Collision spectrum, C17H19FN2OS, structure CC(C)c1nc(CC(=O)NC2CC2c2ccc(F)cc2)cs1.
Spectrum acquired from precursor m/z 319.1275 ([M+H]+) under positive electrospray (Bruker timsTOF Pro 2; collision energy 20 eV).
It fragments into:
- 30-100%: 319.128	168.048	140.053	152.087	135.061
- 5-30%: 197.075	301.118
- 0-5%: 109.045
CCS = 181.8
